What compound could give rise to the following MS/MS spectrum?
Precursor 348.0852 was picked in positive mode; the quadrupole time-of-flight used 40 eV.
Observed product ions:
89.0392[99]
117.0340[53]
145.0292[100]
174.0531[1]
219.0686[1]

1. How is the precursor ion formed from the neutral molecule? [M+H]+
2. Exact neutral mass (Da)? 347.0769
3. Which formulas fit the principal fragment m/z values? 117.0340 C8H5O+
4. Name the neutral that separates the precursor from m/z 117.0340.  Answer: C10H8F3NO2
5. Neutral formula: C18H12F3NO3
6. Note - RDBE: 12
7. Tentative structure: O=C(c1cc2ccccc2c(=O)o1)N(CC(F)(F)F)c1ccccc1
